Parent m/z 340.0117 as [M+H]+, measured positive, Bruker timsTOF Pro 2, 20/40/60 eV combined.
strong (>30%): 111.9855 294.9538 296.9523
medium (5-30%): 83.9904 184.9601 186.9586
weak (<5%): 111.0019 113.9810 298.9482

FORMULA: C13H14BrN3OS
FRAGMENTS: 294.9538 C11H8BrN2OS+, 111.9855 C4H2NOS+, 83.9904 C3H2NS+
SMILES: CN(C)Cc1ccc(NC(=O)c2cscn2)cc1Br
